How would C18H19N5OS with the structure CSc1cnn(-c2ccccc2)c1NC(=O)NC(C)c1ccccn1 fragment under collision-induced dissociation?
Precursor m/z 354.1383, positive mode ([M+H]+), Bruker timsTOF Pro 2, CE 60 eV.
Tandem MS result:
77.0395 = 4 (C6H5+) | 78.0347 = 18 (C5H4N+) | 106.0657 = 100 (C7H8N+) | 129.0453 = 5 (C8H5N2+) | 131.0609 = 5 (C8H7N2+) | 132.0684 = 5 (C8H8N2+) | 142.0530 = 5 (C9H6N2+) | 143.0599 = 3 (C9H7N2+) | 145.0405 = 3 (C8H5N2O+) | 156.0562 = 3 (C9H6N3+) | 157.0400 = 4 | 157.0638 = 5 | 158.0472 = 3 | 159.0797 = 5 | 162.0251 = 4 | 185.0587 = 4 (C10H7N3O+)
Collision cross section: 183.6
